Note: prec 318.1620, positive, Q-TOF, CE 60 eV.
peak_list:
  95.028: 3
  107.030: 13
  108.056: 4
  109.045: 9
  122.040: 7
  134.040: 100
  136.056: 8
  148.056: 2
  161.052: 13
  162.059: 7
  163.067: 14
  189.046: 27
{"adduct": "[M+H]+", "formula": "C17H20FN3O2", "smiles": "CN(CC1CCOCC1)C(=O)c1cncn1-c1ccc(F)cc1", "name": "1-(4-fluorophenyl)-N-methyl-N-[(oxan-4-yl)methyl]-1H-imidazole-5-carboxamide"}
